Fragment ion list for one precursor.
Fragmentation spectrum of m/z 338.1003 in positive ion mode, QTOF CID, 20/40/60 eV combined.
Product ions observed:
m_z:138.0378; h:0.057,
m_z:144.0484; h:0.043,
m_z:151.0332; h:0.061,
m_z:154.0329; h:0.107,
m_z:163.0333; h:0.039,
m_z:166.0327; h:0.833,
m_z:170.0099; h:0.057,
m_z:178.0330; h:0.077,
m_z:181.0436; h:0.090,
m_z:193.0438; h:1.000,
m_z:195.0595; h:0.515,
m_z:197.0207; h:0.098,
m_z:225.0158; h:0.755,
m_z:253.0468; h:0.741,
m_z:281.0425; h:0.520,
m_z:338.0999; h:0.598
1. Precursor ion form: [M+H]+
2. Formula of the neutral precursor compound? C15H19N3O2S2
3. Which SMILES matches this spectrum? c12nc(CSC(C)C(=O)NC3CC3)[nH]c(=O)c1c(C)c(C)s2
